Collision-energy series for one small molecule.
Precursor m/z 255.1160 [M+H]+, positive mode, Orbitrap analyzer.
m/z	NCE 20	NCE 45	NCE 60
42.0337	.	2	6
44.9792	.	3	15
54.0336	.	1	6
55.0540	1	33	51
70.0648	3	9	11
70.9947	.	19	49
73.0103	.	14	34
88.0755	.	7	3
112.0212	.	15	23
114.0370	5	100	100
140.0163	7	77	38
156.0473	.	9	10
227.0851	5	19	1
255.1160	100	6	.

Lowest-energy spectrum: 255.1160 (C12H19N2O2S+) on top. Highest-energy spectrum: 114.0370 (C5H8NS+) on top.
Fragments: 227.0851 C10H15N2O2S+; 140.0163 C6H6NOS+; 114.0370 C5H8NS+; 112.0212 C5H6NS+; 70.0648 C4H8N+; 55.0540 C4H7+
Formula: C12H18N2O2S
Smiles: Cc1nc(C)c(C(=O)N(CCO)C2CCC2)s1
